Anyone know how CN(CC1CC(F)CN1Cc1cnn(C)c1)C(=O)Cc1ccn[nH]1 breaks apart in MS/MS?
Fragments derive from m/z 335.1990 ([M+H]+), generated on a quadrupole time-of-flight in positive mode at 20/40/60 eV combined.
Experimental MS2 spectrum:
#mass/charge|Abund|label
95.061|100|
239.131|2|C11H16FN4O+
253.147|5|C12H18FN4O+
304.158|2|C15H19FN5O+
317.189|15|C16H22FN6+
335.200|40|C16H24FN6O+
Ion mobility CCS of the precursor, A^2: 174.6
